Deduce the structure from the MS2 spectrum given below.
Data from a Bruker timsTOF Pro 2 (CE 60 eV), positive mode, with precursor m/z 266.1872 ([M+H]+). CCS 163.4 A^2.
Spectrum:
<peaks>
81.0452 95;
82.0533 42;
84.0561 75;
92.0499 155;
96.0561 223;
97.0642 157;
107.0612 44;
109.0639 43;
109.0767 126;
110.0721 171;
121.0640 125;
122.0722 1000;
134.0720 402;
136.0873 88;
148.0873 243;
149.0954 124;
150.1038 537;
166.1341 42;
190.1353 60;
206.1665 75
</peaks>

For [M+H]+ the neutral molecule weighs 266.1872 - 1.0073 = 265.1799.
Candidate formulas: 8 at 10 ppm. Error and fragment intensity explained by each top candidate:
C11H24FN3O3 -0.9 ppm, 63%
C12H28NO3P -2.9 ppm, 83%
C14H23N3O2 +3.4 ppm, 100%
C13H28ClNO2 -3.5 ppm, 64%
C7H20FN9O +9.2 ppm, 85%
Fragment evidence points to C14H23N3O2; deviation +3.4 ppm, 5 rings plus double bonds.
Identify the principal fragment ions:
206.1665 C12H20N3+, loss of C2H4O2
150.1038 C8H12N3+, loss of C6H12O2
148.0873 C8H10N3+, loss of C6H14O2
136.0873 C7H10N3+, loss of C7H14O2
134.0720 C7H8N3+, loss of C7H16O2
122.0722 C6H8N3+, loss of C8H16O2
110.0721 C5H8N3+, loss of C9H16O2
97.0642 C6H9O+, loss of C8H15N3O
96.0561 C4H6N3+, loss of C10H18O2
Compound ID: methyl 3-(2,2-dimethylpropyl)-5H,6H,7H,8H,9H-[1,2,4]triazolo[4,3-a]azepine-7-carboxylate; molecular formula C14H23N3O2; SMILES COC(=O)C1CCc2nnc(CC(C)(C)C)n2CC1
Alternative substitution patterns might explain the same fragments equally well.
